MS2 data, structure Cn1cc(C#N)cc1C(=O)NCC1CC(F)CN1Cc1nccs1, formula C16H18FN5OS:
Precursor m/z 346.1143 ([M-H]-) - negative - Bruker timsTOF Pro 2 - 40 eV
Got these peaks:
DOMINANT (> 30 %) at m/z 103.030; 105.046.
INTERMEDIATE (5–30 %) at m/z 91.030.
MINOR (≤ 5 %) at m/z 78.035; 104.038.
CCS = 183.4
